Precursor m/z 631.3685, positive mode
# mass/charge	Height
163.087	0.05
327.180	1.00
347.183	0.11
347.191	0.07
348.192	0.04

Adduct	[2M+Na]+
Formula	C16H24N4O2
Smiles	CC(C)c1nccnc1NC(=O)C1CC(=O)N(C(C)(C)C)C1
Instrument	Bruker timsTOF Pro 2
Collision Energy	40 eV
Ccs	252.5
